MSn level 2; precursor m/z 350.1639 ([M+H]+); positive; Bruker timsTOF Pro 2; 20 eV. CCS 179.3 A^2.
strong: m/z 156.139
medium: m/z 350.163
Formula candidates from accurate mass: C16H23N5O2S (-1.8 ppm), C18H24ClN3O2 (+2.6 ppm), C17H24N3O3P (+3.1 ppm), C15H28ClN3O2S (-7.0 ppm); 52 CHNOPSFCl formulas within 10 ppm
Candidate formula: C18H24ClN3O2
What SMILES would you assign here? COCC1CCCCN(CCc2nc(-c3cccc(Cl)c3)no2)C1
Which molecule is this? 1-{2-[3-(3-chlorophenyl)-1,2,4-oxadiazol-5-yl]ethyl}-3-(methoxymethyl)azepane
